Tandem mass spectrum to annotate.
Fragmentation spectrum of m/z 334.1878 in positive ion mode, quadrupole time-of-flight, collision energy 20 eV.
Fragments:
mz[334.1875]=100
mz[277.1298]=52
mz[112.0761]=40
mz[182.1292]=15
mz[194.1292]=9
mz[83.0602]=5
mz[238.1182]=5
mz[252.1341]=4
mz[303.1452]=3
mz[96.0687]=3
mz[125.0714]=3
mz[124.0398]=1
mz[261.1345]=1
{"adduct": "[M+H]+", "formula": "C16H23N5O3", "groups": "amide, tertiary amine, morpholine, imidazole", "smiles": "Cc1noc(C)c1C(=O)NCC1OCCN(C)C1c1cncn1C"}
